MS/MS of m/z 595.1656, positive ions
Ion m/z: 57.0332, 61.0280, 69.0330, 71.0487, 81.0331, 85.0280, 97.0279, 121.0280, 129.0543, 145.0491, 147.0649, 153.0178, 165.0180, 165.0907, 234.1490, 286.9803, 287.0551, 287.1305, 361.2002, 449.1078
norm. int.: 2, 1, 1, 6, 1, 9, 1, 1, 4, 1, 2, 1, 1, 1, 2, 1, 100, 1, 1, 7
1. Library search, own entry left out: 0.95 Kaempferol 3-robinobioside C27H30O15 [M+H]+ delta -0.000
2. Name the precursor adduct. [M+H]+
3. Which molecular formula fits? C27H30O15
4. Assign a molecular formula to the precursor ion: C27H31O15+
5. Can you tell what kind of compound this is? Flavonoid glycosides
6. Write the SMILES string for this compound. O1C(CO)C(O)C(O)C(OC2OC(C)C(O)C(O)C2O)C1Oc1c(-c2ccc(O)cc2)oc2cc(O)cc(O)c2c1=O
7. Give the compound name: Kaempferol-3-glucorhamnoside
8. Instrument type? Orbitrap ID-X
9. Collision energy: stepped or merged NCE 15/20/60
